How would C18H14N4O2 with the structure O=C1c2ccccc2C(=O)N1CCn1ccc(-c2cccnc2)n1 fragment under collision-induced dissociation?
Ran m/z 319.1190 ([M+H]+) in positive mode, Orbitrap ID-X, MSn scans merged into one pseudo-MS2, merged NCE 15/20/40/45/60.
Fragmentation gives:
above 30% of base peak: 319.1187 / 147.0439
5-30%: 174.0550 / 158.0711 / 146.0711 / 130.0398 / 130.0286 / 129.0446 / 129.0333 / 91.0541 / 75.0228
below 5%: 172.0869 / 120.0443 / 119.0490 / 118.0649 / 102.0337 / 101.0385 / 65.0385 / 51.0229
